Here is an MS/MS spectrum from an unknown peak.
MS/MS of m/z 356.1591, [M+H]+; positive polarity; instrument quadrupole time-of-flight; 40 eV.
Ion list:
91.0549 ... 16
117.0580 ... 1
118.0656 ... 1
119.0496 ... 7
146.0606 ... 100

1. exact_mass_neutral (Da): 355.1508
2. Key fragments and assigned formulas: 146.0606 C9H8NO+, 119.0496 C8H7O+
3. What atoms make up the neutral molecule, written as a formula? C17H20F3N3O2
4. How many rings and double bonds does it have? 8
5. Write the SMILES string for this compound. COc1ccc(CN2CC(NC(C)=O)CCC2C(F)(F)F)cc1C#N
6. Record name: N-{1-[(3-cyano-4-methoxyphenyl)methyl]-6-(trifluoromethyl)piperidin-3-yl}acetamide
